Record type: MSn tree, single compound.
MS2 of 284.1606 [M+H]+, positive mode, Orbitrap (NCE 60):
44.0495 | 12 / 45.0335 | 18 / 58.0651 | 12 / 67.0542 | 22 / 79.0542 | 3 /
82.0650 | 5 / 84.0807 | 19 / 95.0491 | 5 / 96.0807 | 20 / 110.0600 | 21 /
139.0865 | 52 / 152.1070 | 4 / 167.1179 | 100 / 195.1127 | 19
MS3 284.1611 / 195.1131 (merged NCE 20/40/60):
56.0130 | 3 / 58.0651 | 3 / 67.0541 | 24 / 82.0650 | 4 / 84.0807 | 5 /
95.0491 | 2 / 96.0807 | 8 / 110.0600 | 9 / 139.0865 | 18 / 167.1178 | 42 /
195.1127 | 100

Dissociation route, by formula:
C13H22N3O4+, minus C3H7NO2 gives C10H15N2O2+
- Formula: C13H21N3O4
- Proposed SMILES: COCC(=O)NCCCN1C(=O)NC2(CCCC2)C1=O
